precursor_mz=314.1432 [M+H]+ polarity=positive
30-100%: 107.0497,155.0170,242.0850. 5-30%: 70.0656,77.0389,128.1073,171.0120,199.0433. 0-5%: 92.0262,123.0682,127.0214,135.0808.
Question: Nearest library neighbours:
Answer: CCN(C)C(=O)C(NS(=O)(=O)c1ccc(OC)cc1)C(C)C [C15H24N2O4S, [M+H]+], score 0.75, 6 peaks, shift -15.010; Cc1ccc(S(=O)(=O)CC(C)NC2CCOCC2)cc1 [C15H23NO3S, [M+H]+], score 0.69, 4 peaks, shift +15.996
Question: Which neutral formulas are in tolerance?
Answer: C12H22ClF2N3O2 (-3.0 ppm), C15H23NO4S (+3.7 ppm), C13H20FN5OS (-4.3 ppm); 31 CHNOPSFCl formulas within 10 ppm
Question: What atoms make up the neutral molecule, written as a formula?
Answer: C15H23NO4S
Question: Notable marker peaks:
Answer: 77.0389 = phenyl
Question: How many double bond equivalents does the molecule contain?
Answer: 5
Question: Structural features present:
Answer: sulfone, methoxy, tertiary amine, benzene ring, morpholine
Question: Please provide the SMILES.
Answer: COc1cccc(S(=O)(=O)CCN2CCOCC2(C)C)c1
Question: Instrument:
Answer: Bruker timsTOF Pro 2
Question: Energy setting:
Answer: 40 eV
